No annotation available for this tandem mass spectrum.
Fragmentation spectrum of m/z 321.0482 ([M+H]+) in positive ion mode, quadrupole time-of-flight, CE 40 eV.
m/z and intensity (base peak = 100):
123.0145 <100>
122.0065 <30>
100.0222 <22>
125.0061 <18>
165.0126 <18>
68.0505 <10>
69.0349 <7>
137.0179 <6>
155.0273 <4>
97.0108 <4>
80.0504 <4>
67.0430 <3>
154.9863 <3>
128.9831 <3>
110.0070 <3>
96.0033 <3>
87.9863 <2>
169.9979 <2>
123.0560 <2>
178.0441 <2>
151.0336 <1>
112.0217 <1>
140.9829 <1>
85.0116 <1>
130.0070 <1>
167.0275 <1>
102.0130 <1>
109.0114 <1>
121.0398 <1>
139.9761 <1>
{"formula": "C13H12N4O2S2", "smiles": "Cc1ccsc1-c1nnc(SCc2noc(C3CC3)n2)o1", "name": "2-{[(5-cyclopropyl-1,2,4-oxadiazol-3-yl)methyl]sulfanyl}-5-(3-methylthiophen-2-yl)-1,3,4-oxadiazole"}
